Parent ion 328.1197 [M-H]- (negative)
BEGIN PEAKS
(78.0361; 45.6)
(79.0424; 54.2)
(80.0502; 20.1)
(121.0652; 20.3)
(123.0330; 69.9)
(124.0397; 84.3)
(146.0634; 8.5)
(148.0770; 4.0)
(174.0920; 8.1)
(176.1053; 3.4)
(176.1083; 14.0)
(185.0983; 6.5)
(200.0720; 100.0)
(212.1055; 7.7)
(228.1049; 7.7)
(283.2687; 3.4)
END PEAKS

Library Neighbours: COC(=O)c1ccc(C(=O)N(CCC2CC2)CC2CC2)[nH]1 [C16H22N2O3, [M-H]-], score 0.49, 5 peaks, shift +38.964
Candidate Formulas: C18H19NO5 (+2.0 ppm), C19H15N5O (-2.1 ppm), C11H17ClFN9 (-3.0 ppm); 46 CHNOPSFCl formulas within 10 ppm
Formula: C18H19NO5
Fragments: 124.0397 C6H6NO2-; 123.0330 C6H5NO2-; 79.0424 C5H5N-
Groups: carboxylic acid; amide; benzene ring; furan
Smiles: Cc1cc(C(=O)NC2CCOc3c2ccc(C)c3C)oc1C(=O)O
Instrument: Bruker timsTOF Pro 2
Collision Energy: 40 eV
Ccs: 192.7
